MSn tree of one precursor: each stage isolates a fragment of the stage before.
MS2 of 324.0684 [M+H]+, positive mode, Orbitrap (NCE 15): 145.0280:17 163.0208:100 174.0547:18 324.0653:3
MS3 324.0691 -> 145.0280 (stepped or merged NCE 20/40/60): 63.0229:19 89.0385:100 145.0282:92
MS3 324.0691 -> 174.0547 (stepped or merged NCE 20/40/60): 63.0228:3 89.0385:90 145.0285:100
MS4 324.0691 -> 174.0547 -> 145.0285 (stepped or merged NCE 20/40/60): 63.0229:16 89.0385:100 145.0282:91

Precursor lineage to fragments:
C18H14NO3S+ -(C9H9NOS)-> C9H5O2+
C18H14NO3S+ -(C8H6OS)-> C10H8NO2+ -(CH3N)-> C9H5O2+
Which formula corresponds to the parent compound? C18H13NO3S. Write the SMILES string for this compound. O=C(NCc1cc(-c2ccco2)cs1)c1cc2ccccc2o1.
